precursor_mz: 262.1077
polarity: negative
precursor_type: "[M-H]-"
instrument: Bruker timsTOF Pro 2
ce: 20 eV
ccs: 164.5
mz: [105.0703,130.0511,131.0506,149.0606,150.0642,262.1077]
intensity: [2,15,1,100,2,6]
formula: C14H17NO4
smiles: O=C(O)C1COCCN1C(=O)CCc1ccccc1
name: 4-(3-phenylpropanoyl)morpholine-3-carboxylic acid
